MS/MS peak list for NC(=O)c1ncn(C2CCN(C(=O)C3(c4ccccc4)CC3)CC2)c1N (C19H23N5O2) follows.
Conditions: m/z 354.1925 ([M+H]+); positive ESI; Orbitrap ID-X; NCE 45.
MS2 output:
major (above 30% of base peak) at m/z 117.070.
moderate (5-30%) at m/z 145.065 / 186.091.
minor (below 5%) at m/z 228.139 / 200.143.
